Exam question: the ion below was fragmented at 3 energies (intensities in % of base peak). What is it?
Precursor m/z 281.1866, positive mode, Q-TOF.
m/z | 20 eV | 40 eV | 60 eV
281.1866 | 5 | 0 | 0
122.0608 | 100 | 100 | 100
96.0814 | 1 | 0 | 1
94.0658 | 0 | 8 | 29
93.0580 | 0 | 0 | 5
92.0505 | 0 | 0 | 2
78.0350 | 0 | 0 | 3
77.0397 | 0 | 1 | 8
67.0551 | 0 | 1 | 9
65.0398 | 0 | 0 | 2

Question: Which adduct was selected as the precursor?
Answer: [M+H]+
Question: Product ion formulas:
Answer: 122.0608 C7H8NO+, 94.0658 C6H8N+
Question: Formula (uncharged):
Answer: C15H24N2O3
Question: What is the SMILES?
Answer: Cc1ccc(C(=O)NC(CCO)C2CCOCC2)n1C
